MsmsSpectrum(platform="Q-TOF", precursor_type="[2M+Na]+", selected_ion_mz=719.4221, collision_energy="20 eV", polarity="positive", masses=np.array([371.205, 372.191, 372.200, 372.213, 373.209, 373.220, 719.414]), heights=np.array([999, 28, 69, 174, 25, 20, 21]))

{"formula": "C18H28N4O3"}
